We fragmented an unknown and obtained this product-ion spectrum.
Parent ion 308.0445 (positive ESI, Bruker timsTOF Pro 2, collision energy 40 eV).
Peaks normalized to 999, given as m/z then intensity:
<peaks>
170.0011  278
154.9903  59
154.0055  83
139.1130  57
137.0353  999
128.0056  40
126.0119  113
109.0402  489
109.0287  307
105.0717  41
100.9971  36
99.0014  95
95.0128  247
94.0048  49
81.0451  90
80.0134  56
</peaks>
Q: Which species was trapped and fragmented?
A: [M+H]+
Q: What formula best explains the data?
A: C13H10ClN3O4
Q: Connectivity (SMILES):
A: c1c(Cl)cc(NC(=O)c2ccc(=O)n(C)n2)cc1C(=O)O
